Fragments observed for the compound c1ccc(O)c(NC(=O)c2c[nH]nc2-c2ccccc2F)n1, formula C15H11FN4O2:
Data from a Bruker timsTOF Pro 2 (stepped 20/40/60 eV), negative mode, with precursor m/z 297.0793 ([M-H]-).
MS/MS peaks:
s 30-100%: [109.042	135.020 [C6H3N2O2-]	161.052 [C9H6FN2-]]
m 5-30%: [141.046 [C9H5N2-]]
w 0-5%: [114.036	184.051 [C10H6N3O-]	277.072 [C15H9N4O2-]	297.079 [C15H10FN4O2-]]
